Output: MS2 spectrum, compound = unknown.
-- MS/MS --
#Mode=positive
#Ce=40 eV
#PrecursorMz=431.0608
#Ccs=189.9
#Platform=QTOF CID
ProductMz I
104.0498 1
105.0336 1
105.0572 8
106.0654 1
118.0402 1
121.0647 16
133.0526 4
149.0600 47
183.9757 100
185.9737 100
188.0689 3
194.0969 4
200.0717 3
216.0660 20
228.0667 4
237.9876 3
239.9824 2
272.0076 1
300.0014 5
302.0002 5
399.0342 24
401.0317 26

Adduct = [M+H]+
Formula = C20H19BrN2O4
Name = methyl 4-({[1-(4-bromophenyl)-5-oxopyrrolidin-3-yl]formamido}methyl)benzoate
Smiles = COC(=O)c1ccc(CNC(=O)C2CC(=O)N(c3ccc(Br)cc3)C2)cc1
